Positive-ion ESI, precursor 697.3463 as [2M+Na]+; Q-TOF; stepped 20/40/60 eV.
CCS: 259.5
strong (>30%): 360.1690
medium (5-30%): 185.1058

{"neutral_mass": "337.1790", "formula": "C20H23N3O2", "precursor_ion": "C40H46N6NaO4+", "smiles": "CC(c1ccccn1)N(C(=O)NC1CCc2c(O)cccc21)C1CC1", "name": "1-cyclopropyl-3-(4-hydroxy-2,3-dihydro-1H-inden-1-yl)-1-[1-(pyridin-2-yl)ethyl]urea"}
